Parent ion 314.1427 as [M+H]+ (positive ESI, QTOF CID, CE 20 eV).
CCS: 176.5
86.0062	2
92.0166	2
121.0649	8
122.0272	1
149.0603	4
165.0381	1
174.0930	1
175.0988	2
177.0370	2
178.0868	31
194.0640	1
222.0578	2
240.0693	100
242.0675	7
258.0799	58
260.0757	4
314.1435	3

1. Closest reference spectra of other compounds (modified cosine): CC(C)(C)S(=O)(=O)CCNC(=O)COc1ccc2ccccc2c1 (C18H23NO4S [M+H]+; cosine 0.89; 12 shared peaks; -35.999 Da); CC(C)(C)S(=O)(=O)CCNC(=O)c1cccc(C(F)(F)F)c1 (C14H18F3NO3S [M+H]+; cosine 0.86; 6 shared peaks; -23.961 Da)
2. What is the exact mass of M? 313.1348
3. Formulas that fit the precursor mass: C15H23NO4S (+2.1 ppm), C14H26Cl2FNO (-6.8 ppm), C11H16F5N5 (+9.1 ppm), C12H25Cl2N3O2 (+9.7 ppm); 32 CHNOPSFCl formulas within 10 ppm
4. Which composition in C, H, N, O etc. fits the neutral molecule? C15H23NO4S
5. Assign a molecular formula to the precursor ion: C15H24NO4S+
6. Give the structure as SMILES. S(=O)(=O)(CCNC(=O)COc1ccc(C)cc1)C(C)(C)C
